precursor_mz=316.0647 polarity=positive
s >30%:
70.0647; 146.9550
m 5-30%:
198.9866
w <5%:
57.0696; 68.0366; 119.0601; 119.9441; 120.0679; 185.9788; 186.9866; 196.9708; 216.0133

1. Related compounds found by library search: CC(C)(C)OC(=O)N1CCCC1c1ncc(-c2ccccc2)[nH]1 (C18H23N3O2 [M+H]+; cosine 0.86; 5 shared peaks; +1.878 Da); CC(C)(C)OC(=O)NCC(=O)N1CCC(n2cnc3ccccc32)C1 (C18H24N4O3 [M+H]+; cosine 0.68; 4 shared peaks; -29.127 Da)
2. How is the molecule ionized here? [M+H]+
3. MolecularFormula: C12H18BrN3O2
4. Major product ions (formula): 198.9866 C7H8BrN2+, 146.9550 C3H4BrN2+, 70.0647 C4H8N+
5. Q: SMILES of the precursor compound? CC(C)(C)OC(=O)N1CCCC1c1ncc(Br)[nH]1
6. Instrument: Orbitrap ID-X
7. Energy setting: NCE 60%
